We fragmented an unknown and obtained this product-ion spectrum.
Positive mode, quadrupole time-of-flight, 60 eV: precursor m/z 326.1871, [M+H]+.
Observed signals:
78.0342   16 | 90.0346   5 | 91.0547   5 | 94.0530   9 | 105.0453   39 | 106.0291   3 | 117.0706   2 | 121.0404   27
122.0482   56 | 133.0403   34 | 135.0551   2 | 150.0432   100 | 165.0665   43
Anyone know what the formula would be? C19H23N3O2
Structure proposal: COc1ccc(NC(=O)N2CCC(Cc3ccccc3)C2)c(C)n1
Assigned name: 3-benzyl-N-(6-methoxy-2-methylpyridin-3-yl)pyrrolidine-1-carboxamide
